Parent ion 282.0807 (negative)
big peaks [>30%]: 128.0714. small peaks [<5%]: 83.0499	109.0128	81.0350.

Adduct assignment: [M-H]-. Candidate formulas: C13H17NO4S (+0.5 ppm), C11H19F2NOS2 (+1.3 ppm), C10H16ClF2N3O2 (-6.8 ppm); 28 CHNOPSFCl formulas within 10 ppm. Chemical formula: C13H17NO4S. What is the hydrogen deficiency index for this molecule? 6. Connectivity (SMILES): O=C(O)CC(NC(=O)C1CCCCO1)c1cccs1. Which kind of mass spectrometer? Bruker timsTOF Pro 2. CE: 40 eV. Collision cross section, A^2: 168.1.
